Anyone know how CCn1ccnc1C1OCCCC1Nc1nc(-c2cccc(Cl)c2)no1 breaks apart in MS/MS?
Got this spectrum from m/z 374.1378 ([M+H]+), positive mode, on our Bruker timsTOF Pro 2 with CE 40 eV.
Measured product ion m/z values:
mz = np.array([82.0531, 109.0769, 110.0843, 111.0919, 137.0717, 151.0877, 151.1236, 176.0825, 179.0011, 179.1185, 204.1135, 222.1247])
intensity = np.array([6, 14, 18, 7, 9, 22, 6, 13, 15, 100, 20, 73])
ann = ["C4H6N2+", "C6H9N2+", "C6H10N2+", "C6H11N2+", "C7H9N2O+", "", "C9H15N2+", "C9H10N3O+", "C8H4ClN2O+", "C10H15N2O+", "C11H14N3O+", ""]
